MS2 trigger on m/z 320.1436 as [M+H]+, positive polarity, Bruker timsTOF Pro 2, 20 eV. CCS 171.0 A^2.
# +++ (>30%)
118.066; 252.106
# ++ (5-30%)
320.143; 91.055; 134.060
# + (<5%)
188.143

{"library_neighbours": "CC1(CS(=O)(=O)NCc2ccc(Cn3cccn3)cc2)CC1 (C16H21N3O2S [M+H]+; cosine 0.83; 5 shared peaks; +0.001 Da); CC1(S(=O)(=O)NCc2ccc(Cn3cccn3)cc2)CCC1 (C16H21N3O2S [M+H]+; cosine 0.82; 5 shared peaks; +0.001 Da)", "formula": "C16H21N3O2S", "precursor_ion": "C16H22N3O2S+", "fragments": "252.106 C13H18NO2S+; 118.066 C8H8N+; 91.055 C7H7+", "smiles": "CC1CC(S(=O)(=O)NCc2ccc(Cn3cccn3)cc2)C1"}
